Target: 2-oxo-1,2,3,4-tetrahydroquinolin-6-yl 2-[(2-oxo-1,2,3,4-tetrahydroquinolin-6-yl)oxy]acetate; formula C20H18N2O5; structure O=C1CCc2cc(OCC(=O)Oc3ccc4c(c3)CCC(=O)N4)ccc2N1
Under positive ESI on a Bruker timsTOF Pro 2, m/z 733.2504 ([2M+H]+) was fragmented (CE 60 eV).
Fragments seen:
s (30-100%): m/z 176.071 [C10H10NO2+], 367.130 [C20H19N2O5+]
m (5-30%): m/z 162.056 [C9H8NO2+], 205.074, 325.119 [C18H17N2O4+]
w (0-5%): m/z 148.077 [C9H10NO+], 204.065 [C11H10NO3+], 297.125 [C17H17N2O3+]
